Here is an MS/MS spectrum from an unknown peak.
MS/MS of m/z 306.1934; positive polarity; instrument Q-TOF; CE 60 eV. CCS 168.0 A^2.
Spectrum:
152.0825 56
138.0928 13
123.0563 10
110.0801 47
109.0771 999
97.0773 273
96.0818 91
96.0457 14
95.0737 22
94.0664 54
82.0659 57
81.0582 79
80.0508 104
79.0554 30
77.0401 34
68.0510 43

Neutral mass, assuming [M+H]+: 306.1934 - 1.0073 = 305.1861 Da.
We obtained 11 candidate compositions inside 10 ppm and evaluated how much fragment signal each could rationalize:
C12H24FN5O3 -0.6 ppm, 98%
C15H23N5O2 +3.1 ppm, 98%
C10H24ClN9 +5.9 ppm, 94%
C10H21F2N9 -8.8 ppm, 93%
Rather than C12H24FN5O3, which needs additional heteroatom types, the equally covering C15H23N5O2 is selected (+3.1 ppm, RDBE 7).
Interpretation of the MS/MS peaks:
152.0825 C7H10N3O+, loss of C8H14N2O
109.0771 C6H9N2+, loss of C9H15N3O2
97.0773 C5H9N2+, loss of C10H15N3O2
96.0818 C6H10N+, loss of C9H14N4O2
94.0664 C6H8N+, loss of C9H16N4O2
82.0659 C5H8N+, loss of C10H16N4O2
81.0582 C5H7N+, loss of C10H17N4O2
80.0508 C5H6N+, loss of C10H18N4O2
68.0510 C4H6N+, loss of C11H18N4O2
Here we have 1-[1-(3,5-dimethyl-1,2-oxazol-4-yl)propyl]-3-[(3,5-dimethyl-1H-pyrazol-4-yl)methyl]urea, C15H23N5O2, whose SMILES is CCC(NC(=O)NCc1c(C)n[nH]c1C)c1c(C)noc1C.
